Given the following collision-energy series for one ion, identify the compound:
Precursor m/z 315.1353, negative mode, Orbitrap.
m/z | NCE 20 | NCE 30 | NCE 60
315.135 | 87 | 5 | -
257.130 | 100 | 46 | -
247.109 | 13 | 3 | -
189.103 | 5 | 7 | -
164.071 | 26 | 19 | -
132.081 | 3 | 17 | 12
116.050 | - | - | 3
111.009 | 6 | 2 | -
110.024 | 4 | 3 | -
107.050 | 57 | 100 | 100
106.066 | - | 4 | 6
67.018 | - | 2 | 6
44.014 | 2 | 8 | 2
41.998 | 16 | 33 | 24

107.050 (C7H7O-) becomes the base peak at high energy, while 257.130 (C15H17N2O2-) holds that role at low energy.
{"adduct": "[M-H]-", "formula": "C17H20N2O4", "smiles": "Cc1ccccc1OCC(=O)NCCCNC(=O)c1ccco1"}
